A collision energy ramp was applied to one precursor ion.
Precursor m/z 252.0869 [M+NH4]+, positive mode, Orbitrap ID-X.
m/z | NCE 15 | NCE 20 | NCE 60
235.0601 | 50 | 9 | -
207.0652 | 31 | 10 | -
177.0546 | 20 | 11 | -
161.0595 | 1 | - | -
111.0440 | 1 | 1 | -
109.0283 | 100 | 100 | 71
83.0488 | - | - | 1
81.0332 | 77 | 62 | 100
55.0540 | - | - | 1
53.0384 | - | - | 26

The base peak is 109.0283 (C6H5O2+) when the collision energy is low and 81.0332 (C5H5O+) when it is high.
Question: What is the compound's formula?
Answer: C12H10O5
Question: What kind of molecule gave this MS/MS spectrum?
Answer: Organic oxygen compounds / Organooxygen compounds
Question: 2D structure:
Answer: O=Cc1ccc(COCc2ccc(C=O)o2)o1
Question: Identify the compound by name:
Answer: Cirsiumaldehyde
